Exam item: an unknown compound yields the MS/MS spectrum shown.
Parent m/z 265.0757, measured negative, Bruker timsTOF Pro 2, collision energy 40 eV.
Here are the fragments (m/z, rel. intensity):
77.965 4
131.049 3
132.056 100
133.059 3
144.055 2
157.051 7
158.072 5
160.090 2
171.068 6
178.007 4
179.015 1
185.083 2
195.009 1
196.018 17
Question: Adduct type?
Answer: [M-H]-
Question: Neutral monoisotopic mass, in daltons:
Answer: 266.0837
Question: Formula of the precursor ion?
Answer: C11H13N4O2S-
Question: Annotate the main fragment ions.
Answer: 196.018 C7H6N3O2S-, 178.007 C7H4N3OS-, 132.056 C7H6N3-
Question: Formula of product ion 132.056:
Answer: C7H6N3-
Question: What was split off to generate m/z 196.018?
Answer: C4H7N
Question: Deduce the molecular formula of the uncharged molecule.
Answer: C11H14N4O2S
Question: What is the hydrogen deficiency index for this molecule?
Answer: 7
Question: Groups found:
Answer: sulfonamide; pyridine; pyrazole
Question: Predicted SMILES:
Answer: c1(S(=O)(=O)NC2(C)CC2)cnc2c(cnn2C)c1
